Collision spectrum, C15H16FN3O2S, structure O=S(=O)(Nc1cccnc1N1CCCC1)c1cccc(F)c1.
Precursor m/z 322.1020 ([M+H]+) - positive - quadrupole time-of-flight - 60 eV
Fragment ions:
(67.042,0.03)|(70.065,0.09) C4H8N+|(80.049,0.02) C5H6N+|(93.045,0.05) C5H5N2+|(94.053,0.07) C5H6N2+|(107.061,0.02) C6H7N2+|(108.069,0.22) C6H8N2+|(119.061,0.19) C7H7N2+|(120.056,1.00) C6H6N3+|(121.076,0.22) C7H9N2+|(134.072,0.23) C7H8N3+|(145.077,0.02) C9H9N2+
